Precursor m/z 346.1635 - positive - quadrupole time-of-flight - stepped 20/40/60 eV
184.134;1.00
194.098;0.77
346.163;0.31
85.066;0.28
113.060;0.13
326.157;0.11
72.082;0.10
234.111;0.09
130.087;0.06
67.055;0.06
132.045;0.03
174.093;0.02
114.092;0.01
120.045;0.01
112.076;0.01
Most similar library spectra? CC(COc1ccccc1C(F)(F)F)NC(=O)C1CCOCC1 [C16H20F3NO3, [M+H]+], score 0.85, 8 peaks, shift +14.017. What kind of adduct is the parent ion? [M+H]+. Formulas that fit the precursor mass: C17H22F3NO3 (+3.0 ppm), C14H27Cl2F2N3 (+3.5 ppm), C16H24FNO6 (-7.4 ppm), C10H19F4N7O2 (+7.5 ppm); 51 CHNOPSFCl formulas within 10 ppm. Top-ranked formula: C17H22F3NO3. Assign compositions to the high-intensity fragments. 326.157 C17H22F2NO3+, 234.111 C11H15F3NO+, 184.134 C10H18NO2+, 130.087 C6H12NO2+, 113.060 C6H9O2+, 85.066 C5H9O+, 72.082 C4H10N+, 67.055 C5H7+. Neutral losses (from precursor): FH (hydrogen fluoride) to 326.157. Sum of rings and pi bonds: 6. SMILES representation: CCC(CNC(=O)C1CCOCC1)Oc1ccccc1C(F)(F)F.
